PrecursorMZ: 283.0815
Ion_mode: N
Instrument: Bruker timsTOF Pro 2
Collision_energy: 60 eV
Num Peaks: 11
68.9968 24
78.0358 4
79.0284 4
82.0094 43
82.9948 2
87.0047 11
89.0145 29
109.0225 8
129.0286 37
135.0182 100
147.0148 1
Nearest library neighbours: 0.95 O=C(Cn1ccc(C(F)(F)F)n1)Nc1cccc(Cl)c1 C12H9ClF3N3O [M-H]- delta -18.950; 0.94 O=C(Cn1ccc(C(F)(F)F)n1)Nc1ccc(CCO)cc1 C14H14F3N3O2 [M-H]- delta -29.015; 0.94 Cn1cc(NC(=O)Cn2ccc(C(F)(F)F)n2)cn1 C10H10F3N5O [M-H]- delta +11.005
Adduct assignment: [M-H]-
What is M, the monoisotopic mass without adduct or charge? 284.0885
Formula: C12H11F3N4O
In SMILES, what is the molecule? O=C(Cn1ccc(C(F)(F)F)n1)NCc1cccnc1
Title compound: N-[(pyridin-3-yl)methyl]-2-[3-(trifluoromethyl)-1H-pyrazol-1-yl]acetamide
